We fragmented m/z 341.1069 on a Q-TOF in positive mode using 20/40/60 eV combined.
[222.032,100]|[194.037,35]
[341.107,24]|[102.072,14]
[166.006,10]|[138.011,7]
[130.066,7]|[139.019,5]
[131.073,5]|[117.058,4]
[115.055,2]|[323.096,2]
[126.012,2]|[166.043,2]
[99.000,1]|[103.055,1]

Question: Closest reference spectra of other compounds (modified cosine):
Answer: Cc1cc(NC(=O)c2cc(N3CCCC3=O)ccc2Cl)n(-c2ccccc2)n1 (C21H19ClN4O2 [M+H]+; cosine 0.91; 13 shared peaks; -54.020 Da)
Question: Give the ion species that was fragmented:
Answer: [M+H]+
Question: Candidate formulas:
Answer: C12H19F2N2O5P (-1.0 ppm), C16H18ClFN2O3 (+1.8 ppm), C8H16F4N4O6 (-2.9 ppm), C10H19ClFN6O2P (+4.9 ppm); 89 CHNOPSFCl formulas within 10 ppm
Question: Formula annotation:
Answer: C16H18ClFN2O3
Question: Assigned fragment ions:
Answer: 131.073 C9H9N+; 130.066 C6H9FNO+; 117.058 C5H8FNO+; 102.072 C5H9FN+
Question: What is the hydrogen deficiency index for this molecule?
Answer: 8
Question: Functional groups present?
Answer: amide, lactam, alcohol, benzene ring, pyrrolidine, aryl chloride
Question: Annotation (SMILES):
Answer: c1(N2CCCC2=O)ccc(Cl)c(C(=O)N2CC(F)CC2CO)c1
Question: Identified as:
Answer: 1-{4-chloro-3-[(2S,4S)-4-fluoro-2-(hydroxymethyl)pyrrolidine-1-carbonyl]phenyl}pyrrolidin-2-one
